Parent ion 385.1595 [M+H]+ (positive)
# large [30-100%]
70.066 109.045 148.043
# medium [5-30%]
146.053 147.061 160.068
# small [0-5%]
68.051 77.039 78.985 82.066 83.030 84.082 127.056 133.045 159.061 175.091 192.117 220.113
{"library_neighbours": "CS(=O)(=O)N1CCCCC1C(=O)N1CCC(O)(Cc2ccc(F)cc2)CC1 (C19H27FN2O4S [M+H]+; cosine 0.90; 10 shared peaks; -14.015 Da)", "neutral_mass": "384.1519", "candidate_formulas": "C18H25FN2O4S (+0.8 ppm), C10H25Cl2F3N8 (-2.4 ppm), C16H28ClF2N2O2P (-5.9 ppm), C14H26F5O4P (+8.7 ppm); 112 CHNOPSFCl formulas within 10 ppm", "formula": "C18H25FN2O4S", "fragments": "148.043 C5H10NO2S+; 109.045 C7H6F+; 70.066 C4H8N+", "diagnostic_ions": "109.045 = fluorobenzyl, 84.082 = tetrahydropyridinium (piperidine type), 70.066 = pyrrolinium (proline/pyrrolidine immonium)", "smiles": "Fc1cccc(CC2(O)CCN(C(=O)C3CCCN3S(C)(=O)=O)CC2)c1", "instrument": "Bruker timsTOF Pro 2", "collision_energy": "60 eV", "ccs": "189.8"}
